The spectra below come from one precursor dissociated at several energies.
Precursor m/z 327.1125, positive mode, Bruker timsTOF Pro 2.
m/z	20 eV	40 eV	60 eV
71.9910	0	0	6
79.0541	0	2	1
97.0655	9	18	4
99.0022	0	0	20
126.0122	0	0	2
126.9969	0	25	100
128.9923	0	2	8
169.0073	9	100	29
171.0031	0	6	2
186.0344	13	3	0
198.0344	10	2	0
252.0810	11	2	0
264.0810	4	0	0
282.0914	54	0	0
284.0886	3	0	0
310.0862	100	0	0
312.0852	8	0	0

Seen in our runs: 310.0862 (C13H16N3O4S+) tops the low-energy scan, 126.9969 (C4H3N2OS+) tops the high-energy scan.
- What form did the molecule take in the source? [M+H]+
- Can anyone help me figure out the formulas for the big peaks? 310.0862 C13H16N3O4S+, 282.0914 C12H16N3O3S+, 252.0810 C11H14N3O2S+, 198.0344 C7H8N3O2S+, 186.0344 C6H8N3O2S+, 169.0073 C6H5N2O2S+, 126.9969 C4H3N2OS+, 99.0022 C3H3N2S+
- Based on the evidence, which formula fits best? C13H18N4O4S
- Deduced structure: CC(=O)Nc1nc(C(=O)NCC2(C(N)=O)CCOCC2)cs1
